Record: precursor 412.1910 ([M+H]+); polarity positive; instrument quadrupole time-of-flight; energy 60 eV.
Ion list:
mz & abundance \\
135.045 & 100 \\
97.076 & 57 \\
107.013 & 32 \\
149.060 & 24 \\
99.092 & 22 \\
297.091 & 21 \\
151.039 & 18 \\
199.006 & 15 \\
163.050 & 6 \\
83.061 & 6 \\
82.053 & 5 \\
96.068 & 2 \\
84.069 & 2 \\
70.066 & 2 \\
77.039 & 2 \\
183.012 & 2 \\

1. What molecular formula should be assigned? C19H29N3O5S
2. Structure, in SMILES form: CCC(CC)NC(=O)CN1CCN(S(=O)(=O)c2ccc3c(c2)OCCO3)CC1
3. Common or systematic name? 2-[4-(2,3-dihydro-1,4-benzodioxine-6-sulfonyl)piperazin-1-yl]-N-(pentan-3-yl)acetamide
